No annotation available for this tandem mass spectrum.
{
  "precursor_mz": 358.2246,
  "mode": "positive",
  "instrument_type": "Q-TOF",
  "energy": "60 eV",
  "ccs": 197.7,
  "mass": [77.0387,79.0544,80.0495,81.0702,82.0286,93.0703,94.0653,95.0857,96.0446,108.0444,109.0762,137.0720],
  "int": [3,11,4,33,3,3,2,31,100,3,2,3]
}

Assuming [M+H]+, what neutral mass results? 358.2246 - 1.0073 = 357.2173 Da.
29 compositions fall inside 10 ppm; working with C19H27N5O2 (+2.4 ppm; RDBE 9).
Fragments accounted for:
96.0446 C5H6NO+, loss of C14H22N4O
95.0857 C7H11+, loss of C12H17N5O2
81.0702 C6H9+, loss of C13H19N5O2
80.0495 C5H6N+, loss of C14H22N4O2
79.0544 C6H7+, loss of C13H21N5O2
Substructure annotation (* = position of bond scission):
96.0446 *Cc1cc(C)no1
81.0702 *C1CCCCC1*
79.0544 *C1CCCCC1*
The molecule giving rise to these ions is Cc1cc(Cn2nnc(C(=O)NC3CCC4CCCCC4C3)c2C)on1 (C19H27N5O2).
